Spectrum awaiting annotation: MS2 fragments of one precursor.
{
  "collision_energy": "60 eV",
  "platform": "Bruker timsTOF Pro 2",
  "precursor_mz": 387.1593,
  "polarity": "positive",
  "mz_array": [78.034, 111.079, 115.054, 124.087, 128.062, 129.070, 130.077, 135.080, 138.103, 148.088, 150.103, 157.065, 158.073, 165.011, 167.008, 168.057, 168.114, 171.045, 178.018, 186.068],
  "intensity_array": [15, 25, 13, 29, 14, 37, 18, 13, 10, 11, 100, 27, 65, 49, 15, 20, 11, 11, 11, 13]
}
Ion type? [M+H]+. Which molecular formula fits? C20H23ClN4O2. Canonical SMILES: CCc1nc2n(n1)CC(NC(=O)C1CC13CCOc1ccc(Cl)cc13)CC2.
